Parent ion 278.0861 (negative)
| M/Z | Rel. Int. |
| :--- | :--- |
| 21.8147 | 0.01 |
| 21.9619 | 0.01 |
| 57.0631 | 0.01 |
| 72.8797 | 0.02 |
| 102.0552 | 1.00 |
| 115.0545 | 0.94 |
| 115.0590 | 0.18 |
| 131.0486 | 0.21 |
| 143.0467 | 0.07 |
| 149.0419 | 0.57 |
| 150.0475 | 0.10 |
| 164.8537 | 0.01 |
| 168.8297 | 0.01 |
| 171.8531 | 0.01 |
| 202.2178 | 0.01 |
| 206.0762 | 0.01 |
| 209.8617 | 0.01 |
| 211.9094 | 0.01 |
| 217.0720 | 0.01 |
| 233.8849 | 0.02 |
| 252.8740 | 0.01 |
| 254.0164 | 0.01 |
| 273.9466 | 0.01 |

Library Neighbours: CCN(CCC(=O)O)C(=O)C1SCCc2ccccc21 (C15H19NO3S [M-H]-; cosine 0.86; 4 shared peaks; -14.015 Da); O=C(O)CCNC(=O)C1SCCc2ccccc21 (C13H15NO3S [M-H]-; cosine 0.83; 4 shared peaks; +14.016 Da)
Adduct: [M-H]-
Formula: C14H17NO3S
Fragments: 149.0419 C9H9S-; 115.0545 C9H7-; 102.0552 C4H8NO2-
Smiles: CN(CCC(=O)O)C(=O)C1SCCc2ccccc21
Instrument: Bruker timsTOF Pro 2
Collision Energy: 60 eV
Ccs: 234.3
